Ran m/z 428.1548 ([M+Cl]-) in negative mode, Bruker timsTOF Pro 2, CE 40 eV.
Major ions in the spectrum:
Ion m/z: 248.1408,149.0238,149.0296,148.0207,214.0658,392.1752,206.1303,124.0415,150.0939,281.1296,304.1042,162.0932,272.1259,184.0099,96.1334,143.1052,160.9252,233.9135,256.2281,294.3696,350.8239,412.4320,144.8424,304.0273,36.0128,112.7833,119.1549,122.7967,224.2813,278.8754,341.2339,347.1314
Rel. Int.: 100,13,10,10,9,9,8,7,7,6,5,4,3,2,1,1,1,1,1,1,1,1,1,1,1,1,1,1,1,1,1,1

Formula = C20H25F2N3O3
Smiles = CC(=O)NCC12CC(C(=O)NCc3cccc(F)c3F)(C1)C1(CCNCC1)O2
